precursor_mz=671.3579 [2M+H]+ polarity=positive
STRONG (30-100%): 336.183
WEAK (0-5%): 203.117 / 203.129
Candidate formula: C19H21N5O
MS2 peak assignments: 336.183 C19H22N5O+
Any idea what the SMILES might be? CC1CCN(c2ccc(C(=O)Nc3ccc4[nH]ncc4c3)cn2)CC1
MS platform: Bruker timsTOF Pro 2
CE: 40 eV
CCS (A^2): 270.6
